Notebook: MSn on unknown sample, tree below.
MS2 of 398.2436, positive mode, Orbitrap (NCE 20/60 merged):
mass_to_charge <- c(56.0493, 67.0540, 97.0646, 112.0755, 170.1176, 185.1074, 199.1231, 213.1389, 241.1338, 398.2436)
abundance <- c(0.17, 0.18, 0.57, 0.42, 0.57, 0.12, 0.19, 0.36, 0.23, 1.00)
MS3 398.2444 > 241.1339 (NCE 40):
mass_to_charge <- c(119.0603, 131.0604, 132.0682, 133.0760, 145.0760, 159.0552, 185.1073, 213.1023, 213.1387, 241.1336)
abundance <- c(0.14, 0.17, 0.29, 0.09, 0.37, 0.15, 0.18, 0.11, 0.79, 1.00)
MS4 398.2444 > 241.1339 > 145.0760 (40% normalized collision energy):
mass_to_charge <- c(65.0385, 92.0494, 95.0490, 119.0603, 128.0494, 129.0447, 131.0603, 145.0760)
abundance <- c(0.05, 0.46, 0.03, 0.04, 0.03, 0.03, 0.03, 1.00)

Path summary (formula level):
C23H32N3O3+ -(C8H15NO2)-> C15H17N2O+ -(C6H8O)-> C9H9N2+
adduct	[M+H]+
formula	C23H31N3O3
smiles	O=C(Cn1c(C2CCCCC2)nc2ccccc21)N1CCOC2(CCOCC2)C1
